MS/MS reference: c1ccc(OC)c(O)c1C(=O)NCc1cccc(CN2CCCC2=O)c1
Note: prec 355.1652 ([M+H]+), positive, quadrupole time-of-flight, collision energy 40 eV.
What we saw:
abundant: 105.0700 [C8H9+] / 151.0394 [C8H7O3+]. less abundant: 77.0383 [C6H5+] / 188.1075 [C12H14NO+]. low abundance: 79.0541 [C6H7+] / 93.0335 [C6H5O+] / 103.0542 [C8H7+] / 108.0207 [C6H4O2+] / 120.0813 [C8H10N+] / 136.0161 / 195.0814.
Ion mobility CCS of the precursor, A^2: 179.2
